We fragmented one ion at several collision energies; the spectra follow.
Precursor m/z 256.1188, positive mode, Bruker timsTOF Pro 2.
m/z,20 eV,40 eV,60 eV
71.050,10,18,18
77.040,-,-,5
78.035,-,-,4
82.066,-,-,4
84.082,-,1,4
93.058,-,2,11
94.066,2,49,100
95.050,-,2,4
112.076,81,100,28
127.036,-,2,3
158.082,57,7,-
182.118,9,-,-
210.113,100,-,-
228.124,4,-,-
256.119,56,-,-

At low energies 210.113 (C11H16NO3+) dominates the spectrum; 94.066 (C6H8N+) does so at high energies.
{"adduct": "[M+H]+", "formula": "C12H17NO5", "smiles": "O=C(O)C1CC2OCCC2N1C(=O)C1CCCO1"}
